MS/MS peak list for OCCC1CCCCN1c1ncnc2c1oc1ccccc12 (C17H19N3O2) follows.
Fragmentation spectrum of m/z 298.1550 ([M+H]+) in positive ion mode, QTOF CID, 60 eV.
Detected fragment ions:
|| Mass || I [%] || assignment ||
|| 170.048 || 100 || C10H6N2O+ ||
|| 132.045 || 85 ||  ||
|| 186.067 || 83 || C10H8N3O+ ||
|| 169.041 || 70 || C10H5N2O+ ||
|| 198.067 || 58 || C11H8N3O+ ||
|| 158.048 || 53 ||  ||
|| 159.055 || 51 ||  ||
|| 171.056 || 44 || C10H7N2O+ ||
|| 185.059 || 30 ||  ||
|| 103.042 || 28 ||  ||
|| 144.045 || 24 ||  ||
|| 131.061 || 24 ||  ||
|| 212.083 || 21 || C12H10N3O+ ||
|| 104.050 || 19 ||  ||
|| 224.082 || 18 || C13H10N3O+ ||
|| 197.072 || 17 || C12H9N2O+ ||
